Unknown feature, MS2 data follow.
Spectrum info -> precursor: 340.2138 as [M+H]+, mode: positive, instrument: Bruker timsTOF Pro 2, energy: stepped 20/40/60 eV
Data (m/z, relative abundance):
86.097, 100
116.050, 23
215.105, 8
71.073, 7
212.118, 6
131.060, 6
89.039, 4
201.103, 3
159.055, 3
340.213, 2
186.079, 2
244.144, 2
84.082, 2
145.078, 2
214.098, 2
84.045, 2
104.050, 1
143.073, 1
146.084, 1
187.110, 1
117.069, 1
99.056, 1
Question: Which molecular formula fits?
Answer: C19H25N5O
Question: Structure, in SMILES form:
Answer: CCC(c1nc(-c2cccc(Cn3nc(C)cc3C)c2)no1)N(C)C
